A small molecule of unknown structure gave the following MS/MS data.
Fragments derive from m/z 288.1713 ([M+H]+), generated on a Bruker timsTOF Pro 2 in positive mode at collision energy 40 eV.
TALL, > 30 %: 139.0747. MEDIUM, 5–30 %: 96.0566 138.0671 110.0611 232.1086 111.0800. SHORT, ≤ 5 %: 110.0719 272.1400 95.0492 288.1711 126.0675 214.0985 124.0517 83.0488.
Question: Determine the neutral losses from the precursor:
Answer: C4H8 (butene) to 232.1086
Question: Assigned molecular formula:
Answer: C16H21N3O2
Question: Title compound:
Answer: 3-[(4-tert-butylphenoxy)methyl]-5H,6H,8H-[1,2,4]triazolo[3,4-c][1,4]oxazine
Question: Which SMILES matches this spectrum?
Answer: CC(C)(C)c1ccc(OCc2nnc3n2CCOC3)cc1
